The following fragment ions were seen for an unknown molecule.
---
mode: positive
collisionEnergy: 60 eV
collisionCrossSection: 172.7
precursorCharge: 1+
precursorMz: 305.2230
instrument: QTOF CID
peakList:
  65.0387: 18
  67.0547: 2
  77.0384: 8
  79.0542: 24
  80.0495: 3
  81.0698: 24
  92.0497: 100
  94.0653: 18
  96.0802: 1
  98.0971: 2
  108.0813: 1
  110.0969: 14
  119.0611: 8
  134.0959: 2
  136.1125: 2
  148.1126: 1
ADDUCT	[M+H]+
FORMULA	C18H28N2O2
GROUPS	alcohol, tertiary amine, pyridine
SMILES	OC1(CN(Cc2cccnc2)CC2(O)CCCC2)CCCC1
